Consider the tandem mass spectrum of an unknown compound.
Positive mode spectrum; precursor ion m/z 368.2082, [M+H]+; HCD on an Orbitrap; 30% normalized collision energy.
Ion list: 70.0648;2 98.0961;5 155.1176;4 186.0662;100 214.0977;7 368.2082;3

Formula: C20H25N5O2
Smiles: Cc1c(C(=O)NC2CCN(C(=O)C3CC3)CC2C)cnn1-c1ccncc1
